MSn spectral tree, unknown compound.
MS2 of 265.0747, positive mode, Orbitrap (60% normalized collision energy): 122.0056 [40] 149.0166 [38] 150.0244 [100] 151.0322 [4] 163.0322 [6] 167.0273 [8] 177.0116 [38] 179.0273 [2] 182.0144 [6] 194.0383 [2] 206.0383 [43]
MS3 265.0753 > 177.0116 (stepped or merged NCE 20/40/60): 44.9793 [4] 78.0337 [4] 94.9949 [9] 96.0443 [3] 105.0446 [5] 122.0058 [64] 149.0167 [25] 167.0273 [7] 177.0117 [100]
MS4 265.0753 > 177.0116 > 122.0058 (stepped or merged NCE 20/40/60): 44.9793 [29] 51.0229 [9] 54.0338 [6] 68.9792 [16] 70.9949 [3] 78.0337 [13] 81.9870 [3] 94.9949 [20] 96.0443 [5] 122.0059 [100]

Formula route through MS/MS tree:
C11H13N4O2S+ -(C3H8N2O)-> C8H5N2OS+ -(C2HNO)-> C6H4NS+
1. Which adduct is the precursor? [M+H]+
2. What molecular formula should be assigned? C11H12N4O2S
3. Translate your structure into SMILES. NC(=O)CCNC(=O)c1ccc2nc(N)sc2c1
